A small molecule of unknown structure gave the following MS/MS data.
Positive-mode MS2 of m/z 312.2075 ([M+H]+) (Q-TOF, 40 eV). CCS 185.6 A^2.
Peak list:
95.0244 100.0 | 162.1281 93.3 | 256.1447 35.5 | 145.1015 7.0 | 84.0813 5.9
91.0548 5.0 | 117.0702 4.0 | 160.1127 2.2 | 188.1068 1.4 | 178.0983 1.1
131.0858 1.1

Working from [M+H]+: M = 312.2075 - 1.0073 = 311.2002 Da.
Mass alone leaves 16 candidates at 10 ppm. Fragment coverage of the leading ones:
C11H27ClFN7 +0.6 ppm, 56%
C19H25N3O +1.5 ppm, 98%
C16H26FN3O2 -2.2 ppm, 84%
C16H29N3OS -9.4 ppm, 84%
Note: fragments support C19H25N3O best. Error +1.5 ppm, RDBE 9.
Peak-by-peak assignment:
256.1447 C15H18N3O+, loss of butene (C4H8)
162.1281 C11H16N+, loss of C8H10N2O
145.1015 C11H13+, loss of C8H13N3O
95.0244 C4H3N2O+, loss of C15H23N
84.0813 C5H10N+, loss of C14H16N2O; tetrahydropyridinium (piperidine type)
Annotation: c1ccccc1C1CCN(C(=O)c2cnn(C(C)(C)C)c2)CC1, C19H25N3O
